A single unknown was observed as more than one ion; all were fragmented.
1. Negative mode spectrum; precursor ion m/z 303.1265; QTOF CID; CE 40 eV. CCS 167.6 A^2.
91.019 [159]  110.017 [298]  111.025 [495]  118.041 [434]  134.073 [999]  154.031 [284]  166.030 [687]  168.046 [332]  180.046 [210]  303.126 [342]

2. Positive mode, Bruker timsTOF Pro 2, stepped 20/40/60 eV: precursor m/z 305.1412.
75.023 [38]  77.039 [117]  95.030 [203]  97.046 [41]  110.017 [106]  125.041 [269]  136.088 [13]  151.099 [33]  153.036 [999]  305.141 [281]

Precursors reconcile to 304.1338 from 303.1265 as [M-H]-, 304.1339 from 305.1412 as [M+H]+.
1. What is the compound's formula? C15H17FN4O2
2. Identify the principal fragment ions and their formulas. from the [M+H]+ precursor, 153.036 C8H6FO2+, 125.041 C7H6FO+, 97.046 C6H6F+, 95.030 C6H4F+, 77.039 C6H5+
3. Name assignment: 1-(4-fluoro-3-methoxybenzoyl)-2-(1H-1,2,4-triazol-3-yl)piperidine
4. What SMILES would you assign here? COc1cc(C(=O)N2CCCCC2c2nc[nH]n2)ccc1F
